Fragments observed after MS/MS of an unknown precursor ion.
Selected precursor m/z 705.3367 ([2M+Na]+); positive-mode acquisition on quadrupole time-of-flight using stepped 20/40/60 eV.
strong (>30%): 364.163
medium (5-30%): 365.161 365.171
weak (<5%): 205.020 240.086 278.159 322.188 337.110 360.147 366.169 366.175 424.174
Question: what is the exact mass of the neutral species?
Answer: 341.1739
Question: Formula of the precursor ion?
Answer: C38H46N6NaO6+
Question: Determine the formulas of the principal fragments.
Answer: 364.163 C19H23N3NaO3+
Question: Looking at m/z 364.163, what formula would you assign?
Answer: C19H23N3NaO3+
Question: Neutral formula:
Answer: C19H23N3O3
Question: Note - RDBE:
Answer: 10
Question: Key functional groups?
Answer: carboxylic acid, amide, benzene ring, piperidine, pyrazole
Question: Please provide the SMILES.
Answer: CC1CCC(C(=O)O)CN1C(=O)c1ccn(CCc2ccccc2)n1
